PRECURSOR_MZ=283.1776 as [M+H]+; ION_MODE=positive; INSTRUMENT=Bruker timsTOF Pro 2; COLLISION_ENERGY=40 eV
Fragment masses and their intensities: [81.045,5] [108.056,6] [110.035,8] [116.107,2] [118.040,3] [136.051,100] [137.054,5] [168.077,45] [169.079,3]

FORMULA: C13H22N4O3
SMILES: COCCn1ccc(NC(=O)N2CC(OC(C)C)C2)n1
